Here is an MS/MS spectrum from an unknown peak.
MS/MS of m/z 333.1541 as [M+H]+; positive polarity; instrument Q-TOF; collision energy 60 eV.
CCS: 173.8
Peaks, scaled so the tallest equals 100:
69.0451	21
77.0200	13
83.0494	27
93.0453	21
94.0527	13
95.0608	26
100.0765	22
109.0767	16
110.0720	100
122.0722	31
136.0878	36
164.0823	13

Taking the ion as [M+H]+, the neutral mass is 333.1541 - 1.0073 = 332.1468 Da.
Taking C14H19F3N4O2 from the 52 candidates at 10 ppm (+2.4 ppm error, RDBE 6).
Explained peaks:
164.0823 C8H10N3O+, loss of C6H10F3NO
100.0765 C5H10NO+, loss of C9H10F3N3O
95.0608 C5H7N2+, loss of C9H13F3N2O2
94.0527 C5H6N2+, loss of C9H14F3N2O2
93.0453 C5H5N2+, loss of C9H15F3N2O2
83.0494 C5H7O+, loss of C9H13F3N4O
77.0200 C3H3F2+, loss of C11H17FN4O2
For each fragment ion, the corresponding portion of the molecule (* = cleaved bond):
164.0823 *COCC(*)Nc1ccnc(C)n1
95.0608 *c1ccnc(C)n1
94.0527 *c1ccnc(C)n1
93.0453 *c1ccnc(C)n1
The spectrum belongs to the C14H19F3N4O2 compound Cc1nccc(NC2COCCC2NC(=O)CCC(F)(F)F)n1.
